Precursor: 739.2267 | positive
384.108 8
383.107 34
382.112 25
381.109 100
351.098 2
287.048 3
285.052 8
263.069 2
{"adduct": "[2M+Na]+", "formula": "C18H19ClN4O2", "groups": "amide, alcohol, benzene ring, aryl chloride", "smiles": "n1c(C(=O)NC2C=CC(CO)C2)nc(C2CC2)n1-c1ccccc1Cl", "instrument": "Bruker timsTOF Pro 2", "collision_energy": "60 eV", "ccs": "279.4"}
